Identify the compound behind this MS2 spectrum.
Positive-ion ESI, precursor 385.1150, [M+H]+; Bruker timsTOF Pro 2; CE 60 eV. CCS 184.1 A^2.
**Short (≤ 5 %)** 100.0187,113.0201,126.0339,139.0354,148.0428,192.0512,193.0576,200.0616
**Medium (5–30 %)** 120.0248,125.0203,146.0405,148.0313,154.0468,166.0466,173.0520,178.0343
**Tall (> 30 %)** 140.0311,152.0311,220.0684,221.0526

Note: [M+H]+ assumed; M = 385.1150 - 1.0073 = 384.1077 Da.
Mass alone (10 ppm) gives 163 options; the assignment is C16H18F2N4O3S, error +2.5 ppm, RDBE 9.
Peak-by-peak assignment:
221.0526 C11H7F2N2O+, loss of C5H12N2O2S
220.0684 C11H8F2N3+, loss of C5H11NO3S
193.0576 C10H7F2N2+, loss of C6H12N2O3S
113.0201 C6H3F2+, loss of C10H16N4O3S
Confirmed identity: 1-(2,6-difluorophenyl)-N-[2-(1,1-dioxo-1lambda6,2-thiazolidin-2-yl)ethyl]-5-methyl-1H-pyrazole-3-carboxamide, C16H18F2N4O3S, Cc1cc(C(=O)NCCN2CCCS2(=O)=O)nn1-c1c(F)cccc1F
